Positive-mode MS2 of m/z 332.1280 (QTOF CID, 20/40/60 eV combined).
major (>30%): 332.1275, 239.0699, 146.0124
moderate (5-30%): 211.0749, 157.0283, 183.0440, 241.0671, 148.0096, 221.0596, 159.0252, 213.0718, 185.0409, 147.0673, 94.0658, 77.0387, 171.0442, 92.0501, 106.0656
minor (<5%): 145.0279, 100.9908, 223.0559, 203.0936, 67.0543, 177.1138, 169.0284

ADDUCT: [M+H]+
FORMULA: C16H18ClN5O
SMILES: Nc1ncnc(N2CCCC(C(=O)Nc3ccccc3)C2)c1Cl
